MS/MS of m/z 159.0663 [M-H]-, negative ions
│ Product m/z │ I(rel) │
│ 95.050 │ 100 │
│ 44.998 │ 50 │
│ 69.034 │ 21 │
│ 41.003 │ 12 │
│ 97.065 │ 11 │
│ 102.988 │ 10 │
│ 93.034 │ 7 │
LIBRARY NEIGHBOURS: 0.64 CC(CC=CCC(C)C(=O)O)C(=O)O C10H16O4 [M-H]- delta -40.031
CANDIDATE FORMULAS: C7H12O4 (+0.1 ppm)
FORMULA: C7H12O4
SMILES: C(=O)(O)CCCCCC(=O)O
NAME: pimelic acid
INSTRUMENT: Orbitrap ID-X
COLLISION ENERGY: 60% (normalized)
